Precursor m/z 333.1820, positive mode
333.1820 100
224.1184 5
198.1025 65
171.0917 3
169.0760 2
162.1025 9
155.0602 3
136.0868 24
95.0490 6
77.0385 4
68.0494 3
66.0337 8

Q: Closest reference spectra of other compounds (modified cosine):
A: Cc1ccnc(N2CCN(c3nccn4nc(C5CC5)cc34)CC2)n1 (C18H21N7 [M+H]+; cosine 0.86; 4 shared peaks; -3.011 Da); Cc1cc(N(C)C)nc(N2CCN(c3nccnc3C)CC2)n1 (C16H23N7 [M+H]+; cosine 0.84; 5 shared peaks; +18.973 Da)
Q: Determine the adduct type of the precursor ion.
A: [M+H]+
Q: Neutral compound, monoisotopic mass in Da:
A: 332.1749
Q: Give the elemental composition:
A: C19H20N6
Q: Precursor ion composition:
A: C19H21N6+
Q: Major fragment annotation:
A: 224.1184 C14H14N3+, 198.1025 C12H12N3+, 162.1025 C9H12N3+, 136.0868 C7H10N3+, 66.0337 C4H4N+
Q: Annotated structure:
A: Cc1ccnc(N2CCN(c3ccc(-c4ccccc4)nn3)CC2)n1
Q: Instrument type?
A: Orbitrap ID-X, MSn scans merged into one pseudo-MS2
Q: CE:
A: stepped or merged NCE 20/40/45/60
